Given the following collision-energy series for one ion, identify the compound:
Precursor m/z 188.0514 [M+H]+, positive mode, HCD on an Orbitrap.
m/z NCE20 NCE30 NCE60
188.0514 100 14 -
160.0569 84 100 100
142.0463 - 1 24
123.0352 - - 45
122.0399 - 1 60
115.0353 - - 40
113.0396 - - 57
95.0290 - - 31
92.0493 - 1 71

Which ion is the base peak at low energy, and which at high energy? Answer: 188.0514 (C8H8F2NO2+) and 160.0569 (C7H8F2NO+), respectively.
Formula	C8H7F2NO2
Smiles	C(=O)(O)c1cc(C)c(C(F)F)cn1
